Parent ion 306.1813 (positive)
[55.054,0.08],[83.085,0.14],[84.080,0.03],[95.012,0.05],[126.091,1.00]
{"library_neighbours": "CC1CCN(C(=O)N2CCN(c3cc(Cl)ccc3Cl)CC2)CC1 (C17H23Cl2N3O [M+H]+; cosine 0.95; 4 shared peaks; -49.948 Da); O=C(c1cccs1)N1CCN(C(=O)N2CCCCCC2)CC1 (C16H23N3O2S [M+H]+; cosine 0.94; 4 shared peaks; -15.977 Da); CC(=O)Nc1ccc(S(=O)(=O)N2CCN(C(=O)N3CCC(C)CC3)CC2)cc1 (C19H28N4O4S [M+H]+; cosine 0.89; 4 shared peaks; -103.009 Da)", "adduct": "[M+H]+", "formula": "C16H23N3O3", "fragments": "126.091 C7H12NO+, 95.012 C5H3O2+, 83.085 C6H11+, 55.054 C4H7+", "diagnostic_ions": "84.080 = tetrahydropyridinium (piperidine type)", "rdbe": "7", "smiles": "CC1CCN(C(=O)N2CCN(C(=O)c3ccco3)CC2)CC1", "instrument": "Orbitrap ID-X", "collision_energy": "30% (normalized)"}
